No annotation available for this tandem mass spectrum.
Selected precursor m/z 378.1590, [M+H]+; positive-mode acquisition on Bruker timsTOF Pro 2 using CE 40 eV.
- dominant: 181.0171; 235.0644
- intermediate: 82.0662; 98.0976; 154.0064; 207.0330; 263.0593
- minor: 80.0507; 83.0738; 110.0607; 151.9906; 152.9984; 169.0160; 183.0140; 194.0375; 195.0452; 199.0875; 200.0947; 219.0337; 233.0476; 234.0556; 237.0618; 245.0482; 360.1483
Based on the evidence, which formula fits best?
C19H24ClN3O3
Which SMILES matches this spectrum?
CN(CC(O)C1CC1)C(=O)C1CCN(c2noc3ccc(Cl)cc23)CC1
What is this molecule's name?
1-(5-chloro-1,2-benzoxazol-3-yl)-N-(2-cyclopropyl-2-hydroxyethyl)-N-methylpiperidine-4-carboxamide
